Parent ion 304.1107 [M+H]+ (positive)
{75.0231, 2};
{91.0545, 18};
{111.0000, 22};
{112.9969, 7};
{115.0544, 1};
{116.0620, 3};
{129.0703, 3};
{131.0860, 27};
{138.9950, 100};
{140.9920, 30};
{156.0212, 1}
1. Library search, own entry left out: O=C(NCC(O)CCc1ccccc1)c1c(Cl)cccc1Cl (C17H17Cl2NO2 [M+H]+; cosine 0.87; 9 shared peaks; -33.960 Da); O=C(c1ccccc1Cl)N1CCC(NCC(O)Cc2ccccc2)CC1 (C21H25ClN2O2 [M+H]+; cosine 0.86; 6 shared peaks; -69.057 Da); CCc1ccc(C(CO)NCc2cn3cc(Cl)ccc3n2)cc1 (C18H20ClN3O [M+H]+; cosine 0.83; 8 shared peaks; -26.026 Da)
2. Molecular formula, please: C17H18ClNO2
3. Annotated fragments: 138.9950 C7H4ClO+, 131.0860 C10H11+, 129.0703 C10H9+, 111.0000 C6H4Cl+, 91.0545 C7H7+
4. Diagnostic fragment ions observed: 91.0545 = benzyl/tropylium
5. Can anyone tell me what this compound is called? 2-chloro-N-(3-hydroxy-4-phenylbutan-2-yl)benzamide
6. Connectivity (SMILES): CC(NC(=O)c1ccccc1Cl)C(O)Cc1ccccc1
7. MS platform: Bruker timsTOF Pro 2
8. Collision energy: 40 eV
9. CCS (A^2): 167.9
